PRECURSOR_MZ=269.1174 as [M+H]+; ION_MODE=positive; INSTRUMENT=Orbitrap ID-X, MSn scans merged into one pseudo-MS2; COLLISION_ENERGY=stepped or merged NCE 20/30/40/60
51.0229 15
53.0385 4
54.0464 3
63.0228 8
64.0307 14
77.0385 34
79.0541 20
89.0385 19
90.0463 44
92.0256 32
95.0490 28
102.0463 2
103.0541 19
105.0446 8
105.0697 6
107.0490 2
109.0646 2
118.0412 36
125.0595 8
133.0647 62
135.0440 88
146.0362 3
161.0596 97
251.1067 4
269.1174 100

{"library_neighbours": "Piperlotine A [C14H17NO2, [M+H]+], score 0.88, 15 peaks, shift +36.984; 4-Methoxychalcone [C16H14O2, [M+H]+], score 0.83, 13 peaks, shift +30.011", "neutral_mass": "268.1099", "formula": "C17H16O3", "fragments": "161.0596 C10H9O2+; 135.0440 C8H7O2+; 133.0647 C9H9O+; 118.0412 C8H6O+; 90.0463 C7H6+", "class": "Phenylpropanoids and polyketides > Linear 1,3-diarylpropanoids > Chalcones and dihydrochalcones", "smiles": "c1(OC)ccc(C(=O)C=Cc2ccc(OC)cc2)cc1", "name": "4,4'-Dimethoxychalcone"}
